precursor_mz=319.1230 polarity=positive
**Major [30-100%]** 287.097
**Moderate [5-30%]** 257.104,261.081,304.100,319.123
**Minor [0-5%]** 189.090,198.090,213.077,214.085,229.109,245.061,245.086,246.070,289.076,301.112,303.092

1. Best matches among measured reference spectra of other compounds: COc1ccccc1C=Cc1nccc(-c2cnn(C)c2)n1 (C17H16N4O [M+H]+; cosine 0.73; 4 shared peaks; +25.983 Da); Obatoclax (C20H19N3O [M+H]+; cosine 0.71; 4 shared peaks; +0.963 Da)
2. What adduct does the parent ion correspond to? [M+H]+
3. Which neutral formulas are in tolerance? C10H22O11 (-1.5 ppm), C9H17F3N4O5 (+1.9 ppm), C15H18N4O2S (+2.1 ppm), C10H13F3N8O (-2.3 ppm), C14H23ClN2O2S (-3.6 ppm); 27 CHNOPSFCl formulas within 5 ppm
4. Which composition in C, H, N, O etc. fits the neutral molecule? C15H18N4O2S
5. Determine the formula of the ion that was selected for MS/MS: C15H19N4O2S+
6. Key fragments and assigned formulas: 304.100 C14H16N4O2S+, 303.092 C14H15N4O2S+, 287.097 C14H15N4OS+, 261.081 C12H13N4OS+, 257.104 C13H13N4O2+
7. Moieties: amide, methoxy, aniline nitrogen, thioether, benzene ring, pyrimidine
8. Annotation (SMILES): COc1ccc(NC(C)=O)cc1Nc1nc(SC)ncc1C
9. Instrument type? Orbitrap ID-X
10. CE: 45% (normalized)
